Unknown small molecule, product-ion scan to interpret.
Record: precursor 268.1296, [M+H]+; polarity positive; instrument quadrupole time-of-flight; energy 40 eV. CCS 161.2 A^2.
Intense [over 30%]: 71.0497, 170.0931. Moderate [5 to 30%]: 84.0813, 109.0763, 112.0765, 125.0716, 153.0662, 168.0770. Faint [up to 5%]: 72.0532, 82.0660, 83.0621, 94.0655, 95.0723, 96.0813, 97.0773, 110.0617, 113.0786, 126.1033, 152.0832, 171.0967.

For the [M+H]+ case the neutral comes to 268.1296 - 1.0073 = 267.1223 Da.
Formula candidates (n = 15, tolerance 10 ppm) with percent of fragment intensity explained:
C12H17N3O4 +1.6 ppm, 96%
C10H19F2N3OS +2.4 ppm, 90%
C10H14FN7O -7.7 ppm, 96%
C12H17F4NO -8.6 ppm, 85%
C11H20F2NO2P +8.8 ppm, 89%
Fragment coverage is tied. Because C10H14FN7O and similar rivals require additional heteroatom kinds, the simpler C12H17N3O4 is chosen (+1.6 ppm; RDBE 6).
Annotated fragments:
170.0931 C7H12N3O2+, loss of C5H6O2
125.0716 C6H9N2O+, loss of C6H9NO3
112.0765 C6H10NO+, loss of C6H8N2O3
84.0813 C5H10N+, loss of C7H8N2O4; tetrahydropyridinium (piperidine type)
71.0497 C4H7O+, loss of C8H11N3O3
Answer: 5-[1-(oxolane-2-carbonyl)piperidin-4-yl]-2,3-dihydro-1,3,4-oxadiazol-2-one; C12H17N3O4; C1CN(C(=O)C2CCCO2)CCC1c1n[nH]c(=O)o1
